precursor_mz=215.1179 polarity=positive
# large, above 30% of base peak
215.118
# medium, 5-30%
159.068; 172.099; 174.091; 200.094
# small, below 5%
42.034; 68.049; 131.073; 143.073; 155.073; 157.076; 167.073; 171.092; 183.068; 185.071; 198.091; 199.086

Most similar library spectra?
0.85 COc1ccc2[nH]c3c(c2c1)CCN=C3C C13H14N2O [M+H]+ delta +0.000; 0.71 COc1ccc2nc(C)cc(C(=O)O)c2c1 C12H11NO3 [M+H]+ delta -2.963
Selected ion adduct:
[M+H]+
What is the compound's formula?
C13H14N2O
Which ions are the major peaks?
200.094 C12H12N2O+; 174.091 C11H12NO+; 172.099 C11H12N2+; 171.092 C11H11N2+; 159.068 C10H9NO+; 131.073 C9H9N+; 68.049 C4H6N+
Biosynthetic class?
Alkaloids > Tryptophan alkaloids > Carboline alkaloids
Which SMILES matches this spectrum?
COc1ccc2c3c([nH]c2c1)C(C)=NCC3
Assigned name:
harmaline
source_family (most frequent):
Nitrariaceae
MS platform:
Orbitrap ID-X
Which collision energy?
merged NCE 20/60
